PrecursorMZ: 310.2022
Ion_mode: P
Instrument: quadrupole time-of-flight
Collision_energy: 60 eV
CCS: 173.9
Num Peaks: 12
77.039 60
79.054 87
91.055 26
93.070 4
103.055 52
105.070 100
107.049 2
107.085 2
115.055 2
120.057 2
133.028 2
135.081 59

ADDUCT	[M+H]+
NEUTRAL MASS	309.1940
PRECURSOR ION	C17H28NO4+
DIAGNOSTIC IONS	91.055 = benzyl/tropylium, 77.039 = phenyl
FORMULA	C17H27NO4
RDBE	5
SMILES	CCOCc1cc(CN2CC(OC)CC2CO)ccc1OC
